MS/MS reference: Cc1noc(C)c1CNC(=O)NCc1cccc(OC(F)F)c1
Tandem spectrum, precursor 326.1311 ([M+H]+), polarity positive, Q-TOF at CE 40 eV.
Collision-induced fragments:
68.050 22, 98.060 24
109.046 8, 110.061 21
115.055 13, 131.073 8
143.073 11, 144.081 33
146.097 12, 153.066 20
157.047 31, 157.089 8
158.097 100, 171.092 15
186.092 31, 199.088 15
